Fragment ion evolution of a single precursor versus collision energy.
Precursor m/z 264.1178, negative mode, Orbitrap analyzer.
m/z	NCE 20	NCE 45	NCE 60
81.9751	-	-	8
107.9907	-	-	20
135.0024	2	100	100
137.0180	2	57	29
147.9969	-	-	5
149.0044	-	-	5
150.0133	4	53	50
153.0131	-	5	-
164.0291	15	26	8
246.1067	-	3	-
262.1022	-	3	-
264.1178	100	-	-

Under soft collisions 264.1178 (C13H18N3OS-) leads; under hard collisions 135.0024 (C6H3N2S-) leads.
What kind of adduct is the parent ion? [M-H]-. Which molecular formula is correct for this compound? C13H19N3OS. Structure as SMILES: CC(C)(C)CC(O)CNc1ncnc2ccsc12. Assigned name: 4,4-dimethyl-1-({thieno[3,2-d]pyrimidin-4-yl}amino)pentan-2-ol.
